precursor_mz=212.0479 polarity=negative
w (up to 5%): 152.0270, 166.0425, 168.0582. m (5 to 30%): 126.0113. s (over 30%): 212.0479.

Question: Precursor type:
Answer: [M-H]-
Question: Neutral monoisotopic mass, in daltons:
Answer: 213.0557
Question: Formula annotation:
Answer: C10H12ClNO2
Question: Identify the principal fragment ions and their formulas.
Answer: 168.0582 C9H11ClN-, 166.0425 C9H9ClN-, 126.0113 C6H5ClN-
Question: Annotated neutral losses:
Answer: CO2 (carbon dioxide) to 168.0582; CH2O2 (formic acid (or H2O + CO)) to 166.0425
Question: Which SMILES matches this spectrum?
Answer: CC(C)(Nc1ccc(Cl)cc1)C(=O)O
Question: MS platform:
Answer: Orbitrap ID-X, MSn scans merged into one pseudo-MS2
Question: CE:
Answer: merged NCE 20/30/40/60
